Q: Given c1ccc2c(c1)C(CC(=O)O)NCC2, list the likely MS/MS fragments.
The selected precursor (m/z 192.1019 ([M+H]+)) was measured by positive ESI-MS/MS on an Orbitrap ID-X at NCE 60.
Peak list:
# >30%
105.0696 [C8H9+]	132.0805 [C9H10N+]
# 5-30%
115.0539 [C9H7+]	117.0570 [C8H7N+]
# <5%
91.0539 [C7H7+]	128.0617 [C10H8+]	129.0696 [C10H9+]
